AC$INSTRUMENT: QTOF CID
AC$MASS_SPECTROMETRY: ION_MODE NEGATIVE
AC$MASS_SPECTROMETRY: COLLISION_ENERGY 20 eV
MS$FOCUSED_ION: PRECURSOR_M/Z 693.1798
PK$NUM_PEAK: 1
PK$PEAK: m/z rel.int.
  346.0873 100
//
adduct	[2M-H]-
neutral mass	347.0940
formula	C16H17N3O4S
